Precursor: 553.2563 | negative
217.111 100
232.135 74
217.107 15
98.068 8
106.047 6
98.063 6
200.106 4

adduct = [2M-H]-
formula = C15H19NO4
groups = carboxylic acid, amide, methoxy, benzene ring
smiles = COc1cc(C(=O)O)ccc1CCNC(=O)C1CCC1
instrument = Bruker timsTOF Pro 2
collision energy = 60 eV
ccs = 229.4
